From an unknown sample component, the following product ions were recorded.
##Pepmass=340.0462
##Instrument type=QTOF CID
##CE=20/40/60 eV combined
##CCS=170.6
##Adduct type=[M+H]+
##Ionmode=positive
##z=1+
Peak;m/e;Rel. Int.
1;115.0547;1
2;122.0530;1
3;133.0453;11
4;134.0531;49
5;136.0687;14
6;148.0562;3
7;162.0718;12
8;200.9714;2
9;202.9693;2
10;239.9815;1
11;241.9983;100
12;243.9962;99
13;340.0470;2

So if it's [M+H]+, the molecule itself is 340.0462 - 1.0073 = 339.0389 Da.
The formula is C14H15BrFN3O (+2.0 ppm, RDBE 8).
Explaining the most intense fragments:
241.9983 C10H10BrFN+, loss of C4H6N2O
162.0718 C10H9FN+, loss of C4H7BrN2O
136.0687 C9H9F+, loss of C5H7BrN3O
134.0531 C9H7F+, loss of C5H9BrN3O
133.0453 C9H6F+, loss of C5H10BrN3O
Substructures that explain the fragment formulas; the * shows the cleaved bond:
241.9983 *CN1CCc2c(Br)ccc(F)c2C1
162.0718 *CN1CCc2c(*)ccc(F)c2C1
Conclusion: 5-bromo-2-[(5-ethyl-1,3,4-oxadiazol-2-yl)methyl]-8-fluoro-1,2,3,4-tetrahydroisoquinoline, C14H15BrFN3O, CCc1nnc(CN2CCc3c(Br)ccc(F)c3C2)o1.
